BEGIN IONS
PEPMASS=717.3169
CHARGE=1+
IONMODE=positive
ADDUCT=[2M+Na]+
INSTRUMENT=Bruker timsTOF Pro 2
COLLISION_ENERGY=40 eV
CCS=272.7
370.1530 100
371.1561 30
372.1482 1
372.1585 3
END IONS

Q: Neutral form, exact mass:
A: 347.1634
Q: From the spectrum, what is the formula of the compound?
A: C21H21N3O2
Q: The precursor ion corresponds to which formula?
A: C42H42N6NaO4+
Q: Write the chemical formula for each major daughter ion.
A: 370.1530 C21H21N3NaO2+
